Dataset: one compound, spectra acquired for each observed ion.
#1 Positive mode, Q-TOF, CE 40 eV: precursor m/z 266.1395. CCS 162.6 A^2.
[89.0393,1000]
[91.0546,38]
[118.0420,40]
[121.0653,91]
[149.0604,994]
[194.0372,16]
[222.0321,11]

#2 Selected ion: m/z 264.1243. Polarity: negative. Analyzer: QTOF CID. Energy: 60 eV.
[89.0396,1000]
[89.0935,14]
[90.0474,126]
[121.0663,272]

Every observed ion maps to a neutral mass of 265.1322 from 266.1395 as [M+H]+, 265.1316 from 264.1243 as [M-H]-.
formula	C14H19NO4
fragments	from the [M-H]- precursor, 121.0663 C8H9O-; 90.0474 C7H6-; 89.0396 C7H5-
smiles	CCN(CCC(=O)O)C(=O)c1ccc(COC)cc1
